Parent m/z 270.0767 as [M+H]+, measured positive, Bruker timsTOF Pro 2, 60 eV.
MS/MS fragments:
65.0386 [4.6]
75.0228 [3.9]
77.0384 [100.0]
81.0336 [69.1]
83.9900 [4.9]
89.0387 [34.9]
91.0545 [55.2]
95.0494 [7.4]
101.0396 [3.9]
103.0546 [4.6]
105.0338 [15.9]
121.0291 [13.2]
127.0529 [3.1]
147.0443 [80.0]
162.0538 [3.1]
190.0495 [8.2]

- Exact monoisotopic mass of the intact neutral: 269.0688
- Calculated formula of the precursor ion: C15H12NO4+
- Major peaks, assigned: 147.0443 C9H7O2+, 81.0336 C5H5O+, 77.0384 C6H5+
- The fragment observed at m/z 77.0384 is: C6H5+
- Neutral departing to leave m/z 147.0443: C6H5NO2
- Telltale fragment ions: 77.0384 = phenyl
- State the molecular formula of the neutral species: C15H11NO4
- double_bond_equivalents: 11
- What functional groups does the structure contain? amide; benzene ring; furan
- Resolved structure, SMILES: o1c(C(=O)NCc2ccco2)cc(=O)c2ccccc12
